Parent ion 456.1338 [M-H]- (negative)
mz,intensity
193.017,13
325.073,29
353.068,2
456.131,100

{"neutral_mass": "457.1404", "candidate_formulas": "C23H24ClN3O5 (+1.4 ppm), C17H28FNO10S (-1.6 ppm), C26H23ClF3NO (-2.1 ppm), C17H16F5N9O (+2.8 ppm); 134 CHNOPSFCl formulas within 5 ppm", "formula": "C23H24ClN3O5", "precursor_ion": "C23H23ClN3O5-", "class": "Organoheterocyclic compounds > Indoles and derivatives > Indolecarboxylic acids and derivatives", "name": "Ingliforib", "smiles": "O=C(NC(Cc1ccccc1)C(O)C(=O)N1CC(O)C(O)C1)c1cc2cc(Cl)ccc2[nH]1", "instrument": "Orbitrap ID-X", "collision_energy": "NCE 20"}
